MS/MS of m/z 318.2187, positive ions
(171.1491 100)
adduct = [M+H]+
formula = C18H27N3O2
fragments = 171.1491 C9H19N2O+
rdbe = 7
groups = tertiary amine; urea; benzene ring
smiles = C1(N2CCCN(C(=O)Nc3ccc(C)c(C)c3)CC2)CCOC1
instrument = Orbitrap ID-X
collision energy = 20% (normalized)
